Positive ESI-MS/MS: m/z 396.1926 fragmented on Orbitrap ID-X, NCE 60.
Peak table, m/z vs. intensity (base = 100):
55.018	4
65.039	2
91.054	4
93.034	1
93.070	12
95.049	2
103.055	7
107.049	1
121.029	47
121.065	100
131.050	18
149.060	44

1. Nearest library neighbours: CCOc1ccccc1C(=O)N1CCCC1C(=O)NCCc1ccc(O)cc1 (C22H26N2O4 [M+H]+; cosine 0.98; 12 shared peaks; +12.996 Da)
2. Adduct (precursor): [M+H]+
3. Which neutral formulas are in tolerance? C19H32ClF2NOS (-2.0 ppm), C22H25N3O4 (+2.1 ppm), C20H27F2N3OS (+2.6 ppm); 40 CHNOPSFCl formulas within 5 ppm
4. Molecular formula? C22H25N3O4
5. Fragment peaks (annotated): 149.060 C9H9O2+, 121.065 C8H9O+, 121.029 C7H5O2+
6. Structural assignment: CCOc1ccccc1C(=O)N1CCCC1C(=O)Nc1cccc(C(=O)NC)c1
